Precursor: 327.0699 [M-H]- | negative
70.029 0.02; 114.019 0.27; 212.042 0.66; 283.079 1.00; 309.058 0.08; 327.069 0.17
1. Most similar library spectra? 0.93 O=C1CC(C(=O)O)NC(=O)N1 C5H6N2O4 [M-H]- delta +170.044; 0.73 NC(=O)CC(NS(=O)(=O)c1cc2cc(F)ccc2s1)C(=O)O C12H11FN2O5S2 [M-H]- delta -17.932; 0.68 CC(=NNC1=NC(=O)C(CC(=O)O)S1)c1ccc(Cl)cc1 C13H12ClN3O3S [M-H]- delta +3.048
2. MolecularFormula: C13H11F3N4O3
3. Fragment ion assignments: 283.079 C12H10F3N4O-; 212.042 C9H5F3N3-; 114.019 C4H4NO3-
4. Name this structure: 3-carbamoyl-2-{[2-(trifluoromethyl)quinazolin-4-yl]amino}propanoic acid
5. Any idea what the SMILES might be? c1ccc2c(NC(CC(N)=O)C(=O)O)nc(C(F)(F)F)nc2c1
6. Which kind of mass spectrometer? Orbitrap ID-X
7. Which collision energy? 20% (normalized)
